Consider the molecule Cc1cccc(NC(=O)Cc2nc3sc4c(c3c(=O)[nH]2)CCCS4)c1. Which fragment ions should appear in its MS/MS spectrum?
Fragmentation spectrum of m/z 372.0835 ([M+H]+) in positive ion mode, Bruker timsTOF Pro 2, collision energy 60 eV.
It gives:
Product m/z	rel. int.
108.0811	7
161.0175	10
162.0250	100
164.0205	8
167.9937	19
169.9732	14
177.9786	24
179.9799	13
181.9743	11
191.9946	23
195.0053	66
197.0012	8
204.0358	17
210.0049	7
219.9887	13
221.9912	16
237.0158	49
